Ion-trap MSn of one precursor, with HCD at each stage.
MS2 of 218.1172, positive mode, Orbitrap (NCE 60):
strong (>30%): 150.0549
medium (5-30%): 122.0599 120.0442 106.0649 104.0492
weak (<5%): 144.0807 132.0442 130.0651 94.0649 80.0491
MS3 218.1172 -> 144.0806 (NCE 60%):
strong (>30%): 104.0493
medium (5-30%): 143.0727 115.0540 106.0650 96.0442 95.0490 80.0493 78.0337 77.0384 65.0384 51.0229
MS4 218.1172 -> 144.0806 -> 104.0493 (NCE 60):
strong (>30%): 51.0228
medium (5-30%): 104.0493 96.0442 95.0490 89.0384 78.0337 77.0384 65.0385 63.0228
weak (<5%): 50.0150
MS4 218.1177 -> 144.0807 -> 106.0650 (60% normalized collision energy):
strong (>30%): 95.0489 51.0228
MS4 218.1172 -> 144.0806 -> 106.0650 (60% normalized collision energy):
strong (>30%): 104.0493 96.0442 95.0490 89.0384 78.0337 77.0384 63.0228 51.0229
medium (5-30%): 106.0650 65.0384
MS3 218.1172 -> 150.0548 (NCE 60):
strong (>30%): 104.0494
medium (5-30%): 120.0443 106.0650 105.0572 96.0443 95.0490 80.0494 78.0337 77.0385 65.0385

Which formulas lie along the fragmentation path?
C13H16NO2+ -(C3H6O2)-> C10H10N+ -(C3H4)-> C7H6N+
C13H16NO2+ -(C3H6O2)-> C10H10N+ -(C3H2)-> C7H8N+
C13H16NO2+ -(C3H6O2)-> C10H10N+ -(C3H2)-> C7H8N+
C13H16NO2+ -(C5H8)-> C8H8NO2+
{"adduct": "[M+H]+", "formula": "C13H15NO2", "smiles": "O=C(O)C1(c2cccnc2)CC2(CCC2)C1"}
